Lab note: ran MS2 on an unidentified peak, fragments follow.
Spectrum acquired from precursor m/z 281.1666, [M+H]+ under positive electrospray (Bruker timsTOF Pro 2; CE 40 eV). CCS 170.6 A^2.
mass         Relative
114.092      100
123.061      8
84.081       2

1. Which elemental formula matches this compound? C15H21FN2O2
2. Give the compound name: (2S)-N-[(4-fluoro-3-methylphenyl)methyl]-2-(morpholin-4-yl)propanamide
3. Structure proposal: Cc1cc(CNC(=O)C(C)N2CCOCC2)ccc1F
